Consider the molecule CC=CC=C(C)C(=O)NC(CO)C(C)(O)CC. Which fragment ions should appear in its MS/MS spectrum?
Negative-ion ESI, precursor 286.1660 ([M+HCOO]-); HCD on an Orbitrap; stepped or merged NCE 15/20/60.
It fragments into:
	41.9982; 6 [CNO-]
	44.9978; 55
	71.0499; 2 [C4H7O-]
	150.0921; 10 [C9H12NO-]
	240.1595; 100 [C13H22NO3-]
